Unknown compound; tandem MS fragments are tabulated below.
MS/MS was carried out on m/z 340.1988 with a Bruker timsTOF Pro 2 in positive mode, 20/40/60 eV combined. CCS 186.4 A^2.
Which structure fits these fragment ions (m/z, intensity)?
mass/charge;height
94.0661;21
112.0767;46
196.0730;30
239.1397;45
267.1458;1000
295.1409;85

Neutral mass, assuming [M+H]+: 340.1988 - 1.0073 = 339.1915 Da.
Exam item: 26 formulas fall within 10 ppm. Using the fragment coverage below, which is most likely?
C12H26FN5O5 -0.8 ppm, 100%
C15H25N5O4 +2.6 ppm, 100%
C13H27F2N5OS +3.2 ppm, 100%
C13H22FN9O -4.7 ppm, 100%
C15H25F4N3O -5.5 ppm, 100%
Coverage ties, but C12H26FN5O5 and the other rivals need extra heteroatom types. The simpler C15H25N5O4 is right (+2.6 ppm; RDBE 6).
Key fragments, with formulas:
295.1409 C13H19N4O4+, loss of dimethylamine or ethylamine (C2H7N)
267.1458 C12H19N4O3+, loss of C3H7NO
196.0730 C8H10N3O3+, loss of C7H16N2O
112.0767 C6H10NO+, loss of C9H16N4O3
Here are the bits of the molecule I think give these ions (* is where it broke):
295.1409 *C(=O)C(NC(=O)c1cn(C2COCC2OC)nn1)C(C)C
267.1458 *C(NC(=O)c1cn(C2COCC2OC)nn1)C(C)C
196.0730 *C(=O)c1cn(C2COCC2OC)nn1
The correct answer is (2S)-N-ethyl-2-({1-[(3R,4S)-4-methoxyoxolan-3-yl]-1H-1,2,3-triazol-4-yl}formamido)-3-methylbutanamide, C15H25N5O4, SMILES CCNC(=O)C(NC(=O)c1cn(C2COCC2OC)nn1)C(C)C.
